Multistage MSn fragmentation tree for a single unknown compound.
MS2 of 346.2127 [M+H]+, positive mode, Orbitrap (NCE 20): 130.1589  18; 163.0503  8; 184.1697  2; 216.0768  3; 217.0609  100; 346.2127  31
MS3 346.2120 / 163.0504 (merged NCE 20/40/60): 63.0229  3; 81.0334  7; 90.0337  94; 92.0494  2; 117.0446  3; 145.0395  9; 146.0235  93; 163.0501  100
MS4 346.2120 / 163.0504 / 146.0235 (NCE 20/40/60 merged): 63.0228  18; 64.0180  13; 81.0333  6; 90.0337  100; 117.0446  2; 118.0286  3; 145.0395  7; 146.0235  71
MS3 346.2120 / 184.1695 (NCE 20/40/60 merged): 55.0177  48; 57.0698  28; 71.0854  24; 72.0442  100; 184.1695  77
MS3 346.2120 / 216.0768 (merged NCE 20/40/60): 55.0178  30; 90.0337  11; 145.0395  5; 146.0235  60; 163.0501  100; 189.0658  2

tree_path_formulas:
C19H28N3O3+, minus C11H21NO gives C8H7N2O2+, minus H3N gives C8H4NO2+
C19H28N3O3+, minus C8H6N2O2 gives C11H22NO+
C19H28N3O3+, minus C8H18O gives C11H10N3O2+
What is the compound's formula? C19H27N3O3. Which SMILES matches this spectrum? CCCCC(CC)CNC(=O)CCn1c(=O)[nH]c2ccccc2c1=O.
